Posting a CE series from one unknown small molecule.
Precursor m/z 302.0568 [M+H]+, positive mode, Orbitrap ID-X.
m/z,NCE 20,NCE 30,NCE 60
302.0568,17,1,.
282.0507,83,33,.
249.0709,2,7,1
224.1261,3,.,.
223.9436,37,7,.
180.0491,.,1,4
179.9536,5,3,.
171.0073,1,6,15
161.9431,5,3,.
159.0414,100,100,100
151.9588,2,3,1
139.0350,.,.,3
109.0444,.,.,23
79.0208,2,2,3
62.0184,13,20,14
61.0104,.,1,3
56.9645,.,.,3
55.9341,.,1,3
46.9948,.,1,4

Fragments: 282.0507 C12H10F2N3OS+; 171.0073 C8H5F2S+; 159.0414 C8H6F3+; 109.0444 C7H6F+
Formula: C12H10F3N3OS
Smiles: Cc1n[nH]c(SCc2cccc(C(F)(F)F)c2)nc1=O
